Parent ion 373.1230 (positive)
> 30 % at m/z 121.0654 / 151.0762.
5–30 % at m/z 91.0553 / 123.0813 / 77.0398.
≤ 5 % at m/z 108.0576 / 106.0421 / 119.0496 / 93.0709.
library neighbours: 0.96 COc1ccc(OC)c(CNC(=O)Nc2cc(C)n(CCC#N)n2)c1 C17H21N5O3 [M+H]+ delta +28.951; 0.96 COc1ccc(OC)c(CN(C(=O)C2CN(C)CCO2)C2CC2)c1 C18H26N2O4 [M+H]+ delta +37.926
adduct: [M+H]+
neutral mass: 372.1144
candidate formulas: C10H20F4N2O8 (+0.4 ppm), C19H20N2O4S (+3.6 ppm), C15H24F3O3PS (+5.7 ppm); 130 CHNOPSFCl formulas within 10 ppm
formula: C19H20N2O4S
diagnostic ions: 91.0553 = benzyl/tropylium, 77.0398 = phenyl
groups: methoxy, sulfonamide, benzene ring, pyridine
smiles: COc1ccc(OC)c(CNS(=O)(=O)c2cccc3cc(C)cnc23)c1
instrument: Bruker timsTOF Pro 2
collision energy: 40 eV
